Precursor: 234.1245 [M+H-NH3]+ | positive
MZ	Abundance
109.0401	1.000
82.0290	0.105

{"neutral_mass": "250.1430", "formula": "C12H18N4O2", "groups": "amide; pyrazole", "smiles": "Cc1c(C(=O)NC2(C(N)=O)CC2)cnn1C(C)C", "instrument": "Bruker timsTOF Pro 2", "collision_energy": "60 eV", "ccs": "155.3"}
